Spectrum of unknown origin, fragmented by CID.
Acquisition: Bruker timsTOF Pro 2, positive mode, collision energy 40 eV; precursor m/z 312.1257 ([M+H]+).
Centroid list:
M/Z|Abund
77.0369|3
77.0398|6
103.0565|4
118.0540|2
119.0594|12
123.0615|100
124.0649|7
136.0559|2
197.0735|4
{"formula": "C16H14FN5O", "smiles": "Cc1cc(CNC(=O)c2ccc(-n3cnnn3)cc2)ccc1F"}
